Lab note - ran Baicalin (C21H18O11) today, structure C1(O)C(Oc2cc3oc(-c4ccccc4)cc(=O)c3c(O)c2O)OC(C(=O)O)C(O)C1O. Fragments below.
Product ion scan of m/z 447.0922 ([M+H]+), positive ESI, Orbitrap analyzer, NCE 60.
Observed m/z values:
m/z;Relative;Annotation
103.054;0.03;
123.007;0.07;C6H3O3+
141.018;0.02;C6H5O4+
169.013;0.03;
225.055;0.03;C14H9O3+
253.050;0.06;C15H9O4+
271.060;1.00;C15H11O5+
